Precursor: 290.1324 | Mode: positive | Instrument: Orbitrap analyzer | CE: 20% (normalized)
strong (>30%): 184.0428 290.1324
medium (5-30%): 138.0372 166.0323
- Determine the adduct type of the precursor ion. [M+H]+
- Candidate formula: C15H19N3OS
- Groups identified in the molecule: amide; nitrile; thioether; pyridine; piperidine
- Give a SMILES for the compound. CCSc1cccnc1C(=O)N1CCC(C)(C#N)CC1
